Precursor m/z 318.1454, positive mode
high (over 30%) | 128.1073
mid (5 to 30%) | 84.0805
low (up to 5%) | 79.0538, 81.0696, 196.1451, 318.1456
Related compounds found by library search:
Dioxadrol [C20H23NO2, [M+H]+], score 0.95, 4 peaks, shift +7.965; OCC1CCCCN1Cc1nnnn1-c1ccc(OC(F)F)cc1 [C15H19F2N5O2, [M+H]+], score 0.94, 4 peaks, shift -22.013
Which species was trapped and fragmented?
[M+H]+
Which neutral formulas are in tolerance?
C16H19N3O4 (+1.8 ppm), C11H19F4N3O3 (+5.9 ppm), C9H16FN9O3 (+6.7 ppm); 41 CHNOPSFCl formulas within 10 ppm
Formula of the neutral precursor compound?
C16H19N3O4
The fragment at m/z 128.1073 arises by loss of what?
C9H6N2O3
Structure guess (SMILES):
OCC1CCCCN1Cc1nc(-c2ccc3c(c2)OCO3)no1
Which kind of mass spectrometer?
Bruker timsTOF Pro 2
Collision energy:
stepped 20/40/60 eV
CCS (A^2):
179.3
